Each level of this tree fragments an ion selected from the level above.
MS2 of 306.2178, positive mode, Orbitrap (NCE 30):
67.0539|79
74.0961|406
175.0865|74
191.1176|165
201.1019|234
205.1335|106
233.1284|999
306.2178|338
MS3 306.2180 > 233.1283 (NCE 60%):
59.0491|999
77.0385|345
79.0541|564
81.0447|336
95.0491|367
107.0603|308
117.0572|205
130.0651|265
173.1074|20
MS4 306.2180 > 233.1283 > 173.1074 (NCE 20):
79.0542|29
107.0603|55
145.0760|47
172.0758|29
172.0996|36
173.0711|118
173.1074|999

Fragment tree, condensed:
C17H28N3O2+ -(C4H11N)-> C13H17N2O2+ -(C2H4O2)-> C11H13N2+
{"adduct": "[M+H]+", "formula": "C17H27N3O2", "smiles": "CCN(CC)C(=O)C1C2CCC1(c1ccnn1CCOC)C2"}
